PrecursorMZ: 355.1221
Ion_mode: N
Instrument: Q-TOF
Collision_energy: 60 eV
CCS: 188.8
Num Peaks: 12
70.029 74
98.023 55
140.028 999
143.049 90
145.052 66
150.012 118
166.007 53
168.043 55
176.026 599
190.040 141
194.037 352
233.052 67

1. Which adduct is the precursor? [M-H]-
2. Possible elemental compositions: C20H21ClN2O2 (+0.6 ppm), C12H25ClN4O4S (+2.4 ppm), C13H17F5N4O2 (+6.2 ppm), C13H26ClFN4S2 (+6.3 ppm), C14H28O6S2 (-9.4 ppm); 79 CHNOPSFCl formulas within 10 ppm
3. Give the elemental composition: C20H21ClN2O2
4. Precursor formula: C20H20ClN2O2-
5. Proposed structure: c1(NC(=O)C2CC(=O)N(CCc3ccccc3)C2)cccc(Cl)c1C
